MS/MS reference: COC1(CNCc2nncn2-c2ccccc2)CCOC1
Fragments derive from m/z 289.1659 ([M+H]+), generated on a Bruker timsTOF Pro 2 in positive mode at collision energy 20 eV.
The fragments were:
```
  83.0491/5
  112.0762/2
  144.1029/5
  146.0723/100
  187.0982/2
  257.1401/9
  289.1670/21
```
